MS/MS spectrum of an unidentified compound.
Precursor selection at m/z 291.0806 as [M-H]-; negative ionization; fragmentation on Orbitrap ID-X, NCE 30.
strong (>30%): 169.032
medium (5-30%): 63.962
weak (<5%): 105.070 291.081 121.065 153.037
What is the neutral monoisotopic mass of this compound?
292.0882
Precursor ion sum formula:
C14H15N2O3S-
Can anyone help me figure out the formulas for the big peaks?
169.032 C8H9O2S-, 105.070 C8H9-, 63.962 O2S-
Identify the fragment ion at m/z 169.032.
C8H9O2S-
Loss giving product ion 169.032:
C6H6N2O
Which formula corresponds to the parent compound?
C14H16N2O3S
How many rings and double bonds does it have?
8
Can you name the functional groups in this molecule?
sulfonamide; benzene ring
Candidate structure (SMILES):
C1CC1c1conc1NS(=O)(=O)c1ccc(C)c(C)c1
